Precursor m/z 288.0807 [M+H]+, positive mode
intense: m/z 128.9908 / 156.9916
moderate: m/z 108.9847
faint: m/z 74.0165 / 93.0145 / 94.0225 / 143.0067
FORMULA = C13H15ClFNO3
FRAGMENTS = 128.9908 C6H3ClF+, 93.0145 C6H2F+
SMILES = COC1CC(CO)N(C(=O)c2ccc(Cl)c(F)c2)C1
INSTRUMENT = Bruker timsTOF Pro 2
COLLISION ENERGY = 60 eV
CCS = 162.3
